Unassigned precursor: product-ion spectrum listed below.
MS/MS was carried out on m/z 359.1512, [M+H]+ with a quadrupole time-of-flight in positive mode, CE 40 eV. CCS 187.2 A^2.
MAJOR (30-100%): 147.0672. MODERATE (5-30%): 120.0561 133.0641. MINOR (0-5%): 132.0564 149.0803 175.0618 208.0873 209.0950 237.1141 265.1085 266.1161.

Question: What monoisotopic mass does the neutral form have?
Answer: 358.1430
Question: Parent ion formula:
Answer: C21H19N4O2+
Question: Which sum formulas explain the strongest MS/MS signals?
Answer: 147.0672 C7H7N4+, 133.0641 C9H9O+, 132.0564 C7H6N3+, 120.0561 C6H6N3+
Question: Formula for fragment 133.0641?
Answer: C9H9O+
Question: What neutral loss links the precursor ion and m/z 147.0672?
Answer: C14H12O2
Question: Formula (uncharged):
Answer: C21H18N4O2
Question: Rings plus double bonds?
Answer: 15
Question: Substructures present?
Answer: amide, benzene ring, pyridine
Question: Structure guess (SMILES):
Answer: O=C(NCc1nnc2ccccn12)C(Oc1ccccc1)c1ccccc1
